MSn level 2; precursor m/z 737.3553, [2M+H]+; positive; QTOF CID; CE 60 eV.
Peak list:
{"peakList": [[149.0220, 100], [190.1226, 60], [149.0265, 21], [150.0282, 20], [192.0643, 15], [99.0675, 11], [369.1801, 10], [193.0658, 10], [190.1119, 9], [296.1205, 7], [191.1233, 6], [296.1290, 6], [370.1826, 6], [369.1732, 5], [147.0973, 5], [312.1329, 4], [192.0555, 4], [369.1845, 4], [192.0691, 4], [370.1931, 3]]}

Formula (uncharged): C21H24N2O4. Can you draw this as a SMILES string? N1(C)CCOC(CN(C)C(=O)c2cccc(C(=O)O)c2)C1c1ccccc1.
